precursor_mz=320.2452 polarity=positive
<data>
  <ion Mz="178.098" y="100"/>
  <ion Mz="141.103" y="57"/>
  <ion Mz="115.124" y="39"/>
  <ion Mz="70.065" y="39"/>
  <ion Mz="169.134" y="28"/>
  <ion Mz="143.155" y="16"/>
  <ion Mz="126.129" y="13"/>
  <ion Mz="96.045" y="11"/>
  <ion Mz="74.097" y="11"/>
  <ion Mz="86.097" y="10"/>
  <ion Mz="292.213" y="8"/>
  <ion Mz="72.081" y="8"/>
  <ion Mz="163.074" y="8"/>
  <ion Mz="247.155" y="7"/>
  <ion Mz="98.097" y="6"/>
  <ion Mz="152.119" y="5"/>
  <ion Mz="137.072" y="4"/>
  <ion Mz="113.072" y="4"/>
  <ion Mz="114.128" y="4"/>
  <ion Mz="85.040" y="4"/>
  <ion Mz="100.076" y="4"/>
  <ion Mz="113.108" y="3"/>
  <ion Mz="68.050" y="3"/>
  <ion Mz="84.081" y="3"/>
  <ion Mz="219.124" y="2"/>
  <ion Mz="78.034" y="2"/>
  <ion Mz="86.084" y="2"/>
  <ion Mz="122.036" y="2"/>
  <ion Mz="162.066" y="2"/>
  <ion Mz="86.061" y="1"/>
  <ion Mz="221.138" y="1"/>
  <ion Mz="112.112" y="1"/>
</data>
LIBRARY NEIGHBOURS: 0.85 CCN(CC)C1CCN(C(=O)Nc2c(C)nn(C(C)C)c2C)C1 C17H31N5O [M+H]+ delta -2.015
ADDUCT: [M+H]+
FORMULA: C17H29N5O
FRAGMENTS: 178.098 C9H12N3O+; 141.103 C7H13N2O+; 115.124 C6H15N2+
GROUPS: tertiary amine, urea, pyrrolidine, pyrimidine
SMILES: CCN(CC)C1CCN(C(=O)Nc2cnc(C(C)(C)C)nc2)C1
INSTRUMENT: Bruker timsTOF Pro 2
COLLISION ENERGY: 40 eV
CCS: 188.0
